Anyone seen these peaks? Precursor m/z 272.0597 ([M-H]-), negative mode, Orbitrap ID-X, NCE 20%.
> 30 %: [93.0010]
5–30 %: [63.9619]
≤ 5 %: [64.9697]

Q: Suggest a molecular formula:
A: C11H15NO5S
Q: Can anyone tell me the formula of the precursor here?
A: C11H14NO5S-
Q: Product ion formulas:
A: 93.0010 C2H5O2S-, 63.9619 O2S-
Q: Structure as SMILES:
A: CCS(=O)(=O)NC(C(=O)O)c1cccc(OC)c1
